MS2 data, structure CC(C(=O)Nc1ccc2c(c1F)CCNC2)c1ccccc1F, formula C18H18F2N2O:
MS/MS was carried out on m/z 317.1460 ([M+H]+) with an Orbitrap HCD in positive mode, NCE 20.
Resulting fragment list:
dominant (over 30%):
317.146
intermediate (5 to 30%):
147.091, 288.119, 123.060
minor (up to 5%):
279.129, 138.071, 157.076, 297.140
